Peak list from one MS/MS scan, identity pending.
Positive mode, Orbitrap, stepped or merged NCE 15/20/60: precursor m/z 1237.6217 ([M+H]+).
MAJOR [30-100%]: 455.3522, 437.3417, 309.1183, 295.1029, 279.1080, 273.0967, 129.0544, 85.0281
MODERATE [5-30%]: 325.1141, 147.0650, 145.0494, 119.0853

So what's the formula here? C59H96O27
Propose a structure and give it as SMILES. CC1OC(OC2C(CO)OC(OCC3OC(OC(=O)C45CCC(C)(C)CC4C4=CCC6C7(C)CCC(OC8OCC(O)C(OC9OC(CO)C(O)C(O)C9O)C8O)C(C)(CO)C7CCC6(C)C4(C)CC5)C(O)C(O)C3O)C(O)C2O)C(O)C(O)C1O
Common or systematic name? leiyemudanoside B
